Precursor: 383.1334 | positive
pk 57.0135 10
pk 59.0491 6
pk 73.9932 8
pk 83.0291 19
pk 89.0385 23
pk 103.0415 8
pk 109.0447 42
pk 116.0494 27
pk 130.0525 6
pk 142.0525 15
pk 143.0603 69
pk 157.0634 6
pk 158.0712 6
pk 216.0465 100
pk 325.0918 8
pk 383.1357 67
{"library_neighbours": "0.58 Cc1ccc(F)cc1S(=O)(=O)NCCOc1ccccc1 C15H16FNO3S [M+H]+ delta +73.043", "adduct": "[M+H]+", "neutral_mass": "382.1264", "formula": "C20H19FN4OS", "diagnostic_ions": "109.0447 = fluorobenzyl", "smiles": "c1cccc2[nH]cc(-c3nnc(SCc4ccccc4F)n3CCOC)c12", "instrument": "Orbitrap ID-X, MSn scans merged into one pseudo-MS2", "collision_energy": "stepped or merged NCE 20/40/45/60"}
